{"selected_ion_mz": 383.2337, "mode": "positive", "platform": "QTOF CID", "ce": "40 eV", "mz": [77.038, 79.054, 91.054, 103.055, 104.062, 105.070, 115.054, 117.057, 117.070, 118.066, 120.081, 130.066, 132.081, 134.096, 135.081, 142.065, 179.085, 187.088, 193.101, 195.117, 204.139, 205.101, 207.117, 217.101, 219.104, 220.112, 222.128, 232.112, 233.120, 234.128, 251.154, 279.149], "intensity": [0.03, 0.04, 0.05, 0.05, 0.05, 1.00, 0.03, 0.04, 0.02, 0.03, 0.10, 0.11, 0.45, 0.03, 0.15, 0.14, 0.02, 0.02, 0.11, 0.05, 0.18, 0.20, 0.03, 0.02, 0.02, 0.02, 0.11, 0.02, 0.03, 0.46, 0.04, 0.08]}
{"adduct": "[M+H]+", "formula": "C23H30N2O3", "smiles": "COCc1cccc(CNC(=O)CN2CC(c3ccccc3)OCC2(C)C)c1"}
